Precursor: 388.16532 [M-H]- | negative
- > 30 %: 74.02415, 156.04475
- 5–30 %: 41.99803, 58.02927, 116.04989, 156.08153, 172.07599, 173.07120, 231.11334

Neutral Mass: 389.1739
Candidate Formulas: C18H32ClN3S2 (-0.1 ppm), C12H25F2N5O7 (+1.0 ppm), C14H30F2N3O3PS (+3.2 ppm), C23H23N3O3 (-3.5 ppm), C15H25ClFN7O2 (-4.2 ppm); 46 CHNOPSFCl formulas within 5 ppm
Formula: C23H23N3O3
Fragments: 231.11334 C13H15N2O2-; 172.07599 C11H10NO-; 156.08153 C11H10N-; 156.04475 C10H6NO-; 116.04989 C8H6N-; 74.02415 C2H4NO2-; 58.02927 C2H4NO-; 41.99803 CNO-
Rdbe: 14
Smiles: O=C1COCC(CC2CN(C(=O)Cn3ccc4ccccc43)c3ccccc32)N1
Instrument: Orbitrap ID-X
Collision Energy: 45% (normalized)
